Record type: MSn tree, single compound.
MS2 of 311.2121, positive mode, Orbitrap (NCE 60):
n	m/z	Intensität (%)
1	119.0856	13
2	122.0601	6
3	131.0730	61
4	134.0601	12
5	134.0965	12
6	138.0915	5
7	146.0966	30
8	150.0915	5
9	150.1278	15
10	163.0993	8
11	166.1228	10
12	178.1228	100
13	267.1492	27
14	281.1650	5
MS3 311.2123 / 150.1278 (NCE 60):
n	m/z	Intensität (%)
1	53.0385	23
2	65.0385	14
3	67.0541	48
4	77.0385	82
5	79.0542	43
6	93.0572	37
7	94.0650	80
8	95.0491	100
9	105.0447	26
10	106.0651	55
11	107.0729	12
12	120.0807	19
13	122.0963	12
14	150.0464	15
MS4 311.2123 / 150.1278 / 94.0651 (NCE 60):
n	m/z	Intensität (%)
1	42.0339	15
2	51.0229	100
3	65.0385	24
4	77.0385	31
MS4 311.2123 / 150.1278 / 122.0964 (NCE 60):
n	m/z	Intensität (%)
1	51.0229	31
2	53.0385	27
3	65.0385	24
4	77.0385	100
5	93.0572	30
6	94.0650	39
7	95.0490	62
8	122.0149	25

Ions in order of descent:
C20H27N2O+, minus C10H11NO gives C10H16N+, minus C4H8 gives C6H8N+
C20H27N2O+, minus C10H11NO gives C10H16N+, minus C2H4 gives C8H12N+
Q: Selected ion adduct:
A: [M+H]+
Q: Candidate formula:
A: C20H26N2O
Q: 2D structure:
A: CCN(CC)c1ccc(C=Nc2c(C)cc(C)cc2C)c(O)c1
